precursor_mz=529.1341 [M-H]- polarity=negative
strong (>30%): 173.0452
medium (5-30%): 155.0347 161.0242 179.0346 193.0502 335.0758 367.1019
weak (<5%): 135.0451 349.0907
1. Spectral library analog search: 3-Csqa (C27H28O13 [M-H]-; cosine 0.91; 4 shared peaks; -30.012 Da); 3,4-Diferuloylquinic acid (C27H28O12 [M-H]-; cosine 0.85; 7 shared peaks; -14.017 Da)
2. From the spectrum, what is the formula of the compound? C26H26O12
3. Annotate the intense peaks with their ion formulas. 367.1019 C17H19O9-; 335.0758 C16H15O8-; 193.0502 C10H9O4-; 179.0346 C9H7O4-; 173.0452 C7H9O5-; 161.0242 C9H5O3-; 155.0347 C7H7O4-
4. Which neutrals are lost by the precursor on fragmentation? C9H6O3 (a caffeoyl unit) to 367.1019
5. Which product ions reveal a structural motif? 179.0346 = caffeate
6. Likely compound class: Organic oxygen compounds > Organooxygen compounds > Alcohols and polyols
7. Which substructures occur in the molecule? carboxylic acid; ester; phenol; alcohol; methoxy; benzene ring
8. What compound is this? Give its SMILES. COc1ccc(C=CC(=O)OC2C(O)CC(O)(C(=O)O)CC2OC(=O)C=Cc2ccc(O)c(O)c2)cc1O
9. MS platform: Orbitrap ID-X
10. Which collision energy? NCE 30%
